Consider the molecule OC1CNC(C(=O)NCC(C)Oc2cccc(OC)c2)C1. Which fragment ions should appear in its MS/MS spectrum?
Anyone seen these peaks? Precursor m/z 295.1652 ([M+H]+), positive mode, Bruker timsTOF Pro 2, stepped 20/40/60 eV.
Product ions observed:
68.0501	7	C4H6N+
86.0605	100	C4H8NO+
125.0599	3	C7H9O2+
171.1132	36	C8H15N2O2+
182.1182	32	C10H16NO2+
295.1658	41	C15H23N2O4+
